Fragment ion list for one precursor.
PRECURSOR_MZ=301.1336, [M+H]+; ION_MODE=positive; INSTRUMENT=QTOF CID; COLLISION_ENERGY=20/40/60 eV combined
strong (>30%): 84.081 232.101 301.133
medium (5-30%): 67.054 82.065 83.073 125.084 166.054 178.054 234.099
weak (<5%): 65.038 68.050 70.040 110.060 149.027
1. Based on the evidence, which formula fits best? C12H20N4O3S
2. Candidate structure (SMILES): CCCS(=O)(=O)CC(=O)N1CCCC(n2cncn2)C1
